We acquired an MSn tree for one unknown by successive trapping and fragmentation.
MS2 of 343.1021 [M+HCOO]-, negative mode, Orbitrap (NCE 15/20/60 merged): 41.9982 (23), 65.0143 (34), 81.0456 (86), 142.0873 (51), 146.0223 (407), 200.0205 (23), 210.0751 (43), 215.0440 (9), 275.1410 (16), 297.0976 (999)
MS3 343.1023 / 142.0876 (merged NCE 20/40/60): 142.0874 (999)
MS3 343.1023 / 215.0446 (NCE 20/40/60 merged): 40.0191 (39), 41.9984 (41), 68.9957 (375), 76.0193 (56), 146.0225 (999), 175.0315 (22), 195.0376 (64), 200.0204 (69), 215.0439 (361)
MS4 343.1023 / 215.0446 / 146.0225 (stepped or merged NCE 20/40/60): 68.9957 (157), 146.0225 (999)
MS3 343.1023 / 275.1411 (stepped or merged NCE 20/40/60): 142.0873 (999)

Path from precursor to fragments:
C14H14F3N4O3-, minus C5H8N2O2 gives C9H6F3N2O-, minus C3H3NO gives C6H3F3N-
What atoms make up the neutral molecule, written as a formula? C13H13F3N4O
Putative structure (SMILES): Cc1cc(C(=O)NC(C)c2ccc(C(F)(F)F)nc2)n[nH]1
